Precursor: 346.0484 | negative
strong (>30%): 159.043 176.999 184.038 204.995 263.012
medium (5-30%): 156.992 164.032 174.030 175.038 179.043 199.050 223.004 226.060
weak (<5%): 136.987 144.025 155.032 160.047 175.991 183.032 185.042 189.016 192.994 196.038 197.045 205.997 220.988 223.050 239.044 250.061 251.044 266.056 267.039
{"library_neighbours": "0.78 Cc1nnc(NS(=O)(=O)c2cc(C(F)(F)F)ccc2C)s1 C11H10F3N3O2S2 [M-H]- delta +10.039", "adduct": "[M-H]-", "neutral_mass": "347.0551", "candidate_formulas": "C13H12F3N3O3S (+1.5 ppm), C10H13F4N3O4S (-1.8 ppm), C12H23Cl2NO2S2 (+2.7 ppm), C9H11F2N9S2 (+2.8 ppm), C18H10ClN5O (-4.9 ppm); 108 CHNOPSFCl formulas within 10 ppm", "formula": "C13H12F3N3O3S", "fragments": "204.995 C8H4F3OS-, 159.043 C8H6F3-, 156.992 C7H3F2S-", "groups": "methoxy, sulfonamide, benzene ring, pyrimidine, trifluoromethyl", "smiles": "c1(C(F)(F)F)ccc(S(=O)(=O)Nc2ncc(OC)cn2)c(C)c1", "instrument": "Bruker timsTOF Pro 2", "collision_energy": "60 eV", "ccs": "171.6"}
